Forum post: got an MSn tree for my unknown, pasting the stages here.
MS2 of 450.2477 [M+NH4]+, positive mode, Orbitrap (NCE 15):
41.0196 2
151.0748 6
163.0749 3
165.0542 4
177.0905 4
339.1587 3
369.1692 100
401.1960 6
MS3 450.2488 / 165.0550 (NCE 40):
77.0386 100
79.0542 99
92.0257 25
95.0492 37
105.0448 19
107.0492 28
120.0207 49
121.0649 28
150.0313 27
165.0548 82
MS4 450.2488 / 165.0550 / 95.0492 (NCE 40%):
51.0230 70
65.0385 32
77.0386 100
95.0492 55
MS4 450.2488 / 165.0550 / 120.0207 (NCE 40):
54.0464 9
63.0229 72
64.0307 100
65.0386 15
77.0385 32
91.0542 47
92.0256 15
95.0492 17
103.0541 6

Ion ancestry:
C24H36NO7+, minus C15H27NO4 gives C9H9O3+, minus C3H2O2 gives C6H7O+
C24H36NO7+, minus C15H27NO4 gives C9H9O3+, minus C2H5O gives C7H4O2+
FORMULA	C24H32O7
CLASS	Dibenzylbutane lignans
SMILES	O(C)c1cc(CC(COC)C(COC)Cc2ccc(OC)c(OC)c2)cc2c1OCO2
NAME	Niranthin
MAIN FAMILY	Phyllanthaceae
